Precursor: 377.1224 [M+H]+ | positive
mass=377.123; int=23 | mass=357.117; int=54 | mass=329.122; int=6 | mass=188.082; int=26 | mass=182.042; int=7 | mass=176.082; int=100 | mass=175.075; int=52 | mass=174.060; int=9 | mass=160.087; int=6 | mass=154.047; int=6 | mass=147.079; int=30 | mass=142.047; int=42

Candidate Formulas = C9H17F4N8O2P (+0.8 ppm), C18H15F3N4O2 (+1.1 ppm), C18H27Cl2O2P (+6.8 ppm), C14H20N2O10 (+8.9 ppm); 130 CHNOPSFCl formulas within 10 ppm
Formula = C18H15F3N4O2
Smiles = Cn1ncnc1-c1ccc(OCC(=O)Nc2cccc(C(F)(F)F)c2)cc1
Instrument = Bruker timsTOF Pro 2
Collision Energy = 40 eV
Ccs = 183.6
